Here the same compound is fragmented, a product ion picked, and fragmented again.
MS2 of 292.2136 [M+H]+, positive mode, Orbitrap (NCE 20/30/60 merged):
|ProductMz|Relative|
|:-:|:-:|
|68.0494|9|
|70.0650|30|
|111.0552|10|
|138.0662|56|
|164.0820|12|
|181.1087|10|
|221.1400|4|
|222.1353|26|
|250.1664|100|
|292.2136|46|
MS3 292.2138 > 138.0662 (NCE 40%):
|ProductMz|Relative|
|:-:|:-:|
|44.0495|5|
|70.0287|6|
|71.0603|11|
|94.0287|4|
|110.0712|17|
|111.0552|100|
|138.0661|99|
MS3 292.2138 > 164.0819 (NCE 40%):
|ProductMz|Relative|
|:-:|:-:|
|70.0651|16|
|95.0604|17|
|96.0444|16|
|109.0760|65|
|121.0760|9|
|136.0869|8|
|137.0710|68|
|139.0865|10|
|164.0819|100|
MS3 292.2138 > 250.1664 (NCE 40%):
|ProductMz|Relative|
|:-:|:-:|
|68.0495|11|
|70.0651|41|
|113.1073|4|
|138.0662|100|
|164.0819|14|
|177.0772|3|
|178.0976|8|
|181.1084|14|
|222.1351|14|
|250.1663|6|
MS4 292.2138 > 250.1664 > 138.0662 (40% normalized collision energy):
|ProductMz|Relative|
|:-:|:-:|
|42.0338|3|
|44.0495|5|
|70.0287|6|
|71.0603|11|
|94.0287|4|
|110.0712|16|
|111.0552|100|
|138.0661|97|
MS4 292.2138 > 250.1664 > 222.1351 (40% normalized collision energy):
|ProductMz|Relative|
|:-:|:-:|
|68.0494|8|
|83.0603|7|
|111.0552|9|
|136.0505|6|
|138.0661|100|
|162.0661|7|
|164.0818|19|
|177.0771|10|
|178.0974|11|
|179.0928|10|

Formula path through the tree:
C15H26N5O+ -(C9H18N2)-> C6H8N3O+
C15H26N5O+ -(C7H16N2)-> C8H10N3O+
C15H26N5O+ -(C3H6)-> C12H20N5O+ -(C6H12N2)-> C6H8N3O+
C15H26N5O+ -(C3H6)-> C12H20N5O+ -(C2H4)-> C10H16N5O+
Formula	C15H25N5O
Smiles	CC(C)Oc1cc(N2CCN(C3CCNC3)CC2)ncn1
